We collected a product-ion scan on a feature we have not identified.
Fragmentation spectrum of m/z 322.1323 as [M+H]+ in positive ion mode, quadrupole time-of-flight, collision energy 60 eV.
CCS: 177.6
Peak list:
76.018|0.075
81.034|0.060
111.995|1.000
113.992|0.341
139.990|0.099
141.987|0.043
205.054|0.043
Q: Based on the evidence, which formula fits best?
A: C16H20ClN3O2
Q: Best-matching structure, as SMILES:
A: O=C(NC1(C(=O)NCC2CC2)CCCC1)c1ccc(Cl)cn1
